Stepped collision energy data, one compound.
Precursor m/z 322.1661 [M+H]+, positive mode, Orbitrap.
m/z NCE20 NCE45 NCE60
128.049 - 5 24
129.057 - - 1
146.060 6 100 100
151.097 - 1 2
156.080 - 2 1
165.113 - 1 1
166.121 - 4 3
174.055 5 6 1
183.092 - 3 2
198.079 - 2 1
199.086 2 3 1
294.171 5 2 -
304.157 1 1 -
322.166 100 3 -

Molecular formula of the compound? C18H19N5O. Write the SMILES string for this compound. CC(C)c1nnc2n1CCN(C(=O)c1ccc3ccccc3n1)C2. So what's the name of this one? 2-[3-(PROPAN-2-YL)-5H,6H,7H,8H-[1,2,4]TRIAZOLO[4,3-A]PYRAZINE-7-CARBONYL]QUINOLINE.
